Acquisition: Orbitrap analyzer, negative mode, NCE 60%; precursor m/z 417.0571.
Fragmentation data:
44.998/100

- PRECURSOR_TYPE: [M+HCOO]-
- Mass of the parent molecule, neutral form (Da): 372.0586
- Which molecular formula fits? C17H17BrN4O
- Formula, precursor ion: C18H18BrN4O3-
- List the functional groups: methoxy; benzene ring; pyridine; pyrazole; aryl bromide
- SMILES: COc1ccc2nccc(N3CC(Cn4cc(Br)cn4)C3)c2c1
